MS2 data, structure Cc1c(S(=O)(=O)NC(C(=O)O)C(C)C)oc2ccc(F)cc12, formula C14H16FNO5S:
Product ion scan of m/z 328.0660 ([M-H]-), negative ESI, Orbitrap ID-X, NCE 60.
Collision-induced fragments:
63.9619 83
64.9697 40
77.9650 485
101.0391 114
121.0453 999
137.0401 105
149.0401 628
165.0349 66
228.0128 108
